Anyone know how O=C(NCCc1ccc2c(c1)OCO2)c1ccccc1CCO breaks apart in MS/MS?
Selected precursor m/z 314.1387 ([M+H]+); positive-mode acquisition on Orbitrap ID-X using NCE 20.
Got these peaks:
107.0490 | 0.07 (C7H7O+); 121.0647 | 0.13 (C8H9O+); 149.0596 | 1.00 (C9H9O2+); 166.0862 | 0.94 (C9H12NO2+); 314.1387 | 0.24 (C18H20NO4+)
